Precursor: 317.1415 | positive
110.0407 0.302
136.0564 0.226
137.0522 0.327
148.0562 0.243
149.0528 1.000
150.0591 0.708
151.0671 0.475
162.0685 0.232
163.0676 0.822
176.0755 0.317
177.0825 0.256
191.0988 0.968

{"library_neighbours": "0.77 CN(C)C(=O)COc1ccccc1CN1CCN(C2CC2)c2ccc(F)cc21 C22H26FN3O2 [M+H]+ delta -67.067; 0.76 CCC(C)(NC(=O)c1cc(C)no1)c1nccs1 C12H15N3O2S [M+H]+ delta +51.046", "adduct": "[M+H]+", "formula": "C16H17FN4O2", "precursor_ion": "C16H18FN4O2+", "fragments": "191.0988 C11H12FN2+; 163.0676 C9H8FN2+; 151.0671 C8H8FN2+; 150.0591 C8H7FN2+; 149.0528 C8H6FN2+", "smiles": "c1cc(F)cc2c1N(C1CC1)CCN2C(=O)Cc1nnc(C)o1", "instrument": "Bruker timsTOF Pro 2", "collision_energy": "60 eV", "ccs": "166.9"}
